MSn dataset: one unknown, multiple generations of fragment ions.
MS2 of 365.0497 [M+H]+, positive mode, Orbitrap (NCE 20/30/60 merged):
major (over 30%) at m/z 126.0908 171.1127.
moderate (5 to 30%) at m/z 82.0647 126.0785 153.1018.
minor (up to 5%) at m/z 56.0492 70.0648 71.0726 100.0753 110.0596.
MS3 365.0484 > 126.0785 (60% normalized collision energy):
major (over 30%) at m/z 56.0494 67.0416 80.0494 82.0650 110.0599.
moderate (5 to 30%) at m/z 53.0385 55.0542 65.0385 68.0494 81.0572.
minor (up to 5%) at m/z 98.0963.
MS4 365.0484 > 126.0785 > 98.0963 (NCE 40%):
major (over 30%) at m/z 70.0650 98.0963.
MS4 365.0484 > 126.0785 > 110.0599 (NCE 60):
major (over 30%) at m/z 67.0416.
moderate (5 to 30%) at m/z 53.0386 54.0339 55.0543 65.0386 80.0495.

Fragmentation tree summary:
C14H19Cl2N2O3S+ -(C8H9Cl2O2S)-> C6H10N2O+ -(H2N)-> C6H8NO+
Neutral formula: C14H18Cl2N2O3S
Please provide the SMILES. NC(=O)C1(O)CCCN(CC[S+]([O-])c2cc(Cl)ccc2Cl)C1
